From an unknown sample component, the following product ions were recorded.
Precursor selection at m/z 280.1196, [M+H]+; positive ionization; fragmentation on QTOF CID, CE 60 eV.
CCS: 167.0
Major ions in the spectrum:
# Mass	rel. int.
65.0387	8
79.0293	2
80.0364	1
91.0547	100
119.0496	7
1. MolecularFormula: C15H13N5O
2. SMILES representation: Cc1ccccc1C(=O)Nc1cnn(-c2ncccn2)c1
